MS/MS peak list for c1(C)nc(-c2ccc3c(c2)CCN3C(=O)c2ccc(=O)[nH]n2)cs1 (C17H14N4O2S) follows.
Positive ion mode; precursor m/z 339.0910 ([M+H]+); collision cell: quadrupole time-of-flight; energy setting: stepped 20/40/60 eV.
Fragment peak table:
[339.092, 100] [C17H15N4O2S+] [216.072, 76] [C12H12N2S+] [217.079, 47] [C12H13N2S+]
[215.065, 31] [C12H11N2S+] [174.038, 26] [C10H8NS+] [175.046, 25] [C10H9NS+]
[123.020, 13] [C5H3N2O2+] [130.066, 13] [C9H8N+] [218.077, 11]
[95.025, 8] [C4H3N2O+] [147.027, 4] [143.074, 4]
[173.030, 4] [C10H7NS+] [243.060, 3] [C13H11N2OS+] [132.082, 2]
